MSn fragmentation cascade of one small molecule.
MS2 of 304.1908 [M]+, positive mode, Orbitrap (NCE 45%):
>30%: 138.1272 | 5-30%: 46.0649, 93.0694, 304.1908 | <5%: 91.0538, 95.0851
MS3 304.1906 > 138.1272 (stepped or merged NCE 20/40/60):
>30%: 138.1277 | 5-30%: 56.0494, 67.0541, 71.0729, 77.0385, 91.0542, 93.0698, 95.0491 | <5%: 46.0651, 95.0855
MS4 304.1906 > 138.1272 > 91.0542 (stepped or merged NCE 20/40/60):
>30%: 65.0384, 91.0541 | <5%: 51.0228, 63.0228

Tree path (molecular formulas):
C18H26NO3+ -(C9H10O3)-> C9H16N+ -(C2H9N)-> C7H7+
FORMULA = C18H26NO3+
CLASS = Alkaloids and derivatives / Tropane alkaloids
NAME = Methylatropine
SMILES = C[N+]1(C)C2CCC1CC(OC(=O)C(CO)c1ccccc1)C2
